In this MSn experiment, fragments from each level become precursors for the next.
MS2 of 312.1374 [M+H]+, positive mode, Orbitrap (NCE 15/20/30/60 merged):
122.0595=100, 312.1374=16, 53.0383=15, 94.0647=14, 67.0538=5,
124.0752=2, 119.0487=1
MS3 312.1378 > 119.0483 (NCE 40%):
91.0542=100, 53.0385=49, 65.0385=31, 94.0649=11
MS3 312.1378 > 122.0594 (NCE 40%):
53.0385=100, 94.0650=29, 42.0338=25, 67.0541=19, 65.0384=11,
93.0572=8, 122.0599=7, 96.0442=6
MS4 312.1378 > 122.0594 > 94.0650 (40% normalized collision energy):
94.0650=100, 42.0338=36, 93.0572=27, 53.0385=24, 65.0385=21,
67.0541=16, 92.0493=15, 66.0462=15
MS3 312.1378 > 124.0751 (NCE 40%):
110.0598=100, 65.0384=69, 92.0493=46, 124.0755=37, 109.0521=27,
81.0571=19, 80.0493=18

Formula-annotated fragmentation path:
C14H22N3O3S+ -(C7H14N2O2S)-> C7H8NO+ -(CO)-> C6H8N+
C14H22N3O3S+ -(C7H12N2O2S)-> C7H10NO+
Top-ranked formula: C14H21N3O3S. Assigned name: 1-(CYCLOPROPANESULFONYL)-4-[(6-METHOXYPYRIDIN-3-YL)METHYL]PIPERAZINE. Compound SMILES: COc1ccc(CN2CCN(S(=O)(=O)C3CC3)CC2)cn1.
